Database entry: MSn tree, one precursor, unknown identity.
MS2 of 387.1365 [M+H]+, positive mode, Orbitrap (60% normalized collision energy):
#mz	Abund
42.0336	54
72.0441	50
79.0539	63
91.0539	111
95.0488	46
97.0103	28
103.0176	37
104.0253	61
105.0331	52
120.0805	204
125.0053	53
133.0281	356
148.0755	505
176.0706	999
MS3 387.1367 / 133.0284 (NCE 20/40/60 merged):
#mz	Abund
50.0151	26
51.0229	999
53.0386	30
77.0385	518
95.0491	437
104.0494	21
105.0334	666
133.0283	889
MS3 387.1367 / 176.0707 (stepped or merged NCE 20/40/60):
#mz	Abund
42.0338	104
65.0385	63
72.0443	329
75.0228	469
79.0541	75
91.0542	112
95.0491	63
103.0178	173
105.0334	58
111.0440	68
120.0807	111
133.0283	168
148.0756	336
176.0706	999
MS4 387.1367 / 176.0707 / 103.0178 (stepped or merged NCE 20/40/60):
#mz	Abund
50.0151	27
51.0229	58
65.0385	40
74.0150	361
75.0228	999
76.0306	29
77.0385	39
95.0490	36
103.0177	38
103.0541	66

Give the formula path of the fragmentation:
C20H23N2O4S+, minus C12H18N2O2S gives C8H5O2+
C20H23N2O4S+, minus C10H13NO2S gives C10H10NO2+, minus C3H7NO gives C7H3O+
formula: C20H22N2O4S
smiles: O=C(c1cccc(C(=O)NC2CC(S(=O)(=O)c3ccccc3)C2)c1)N(C)C
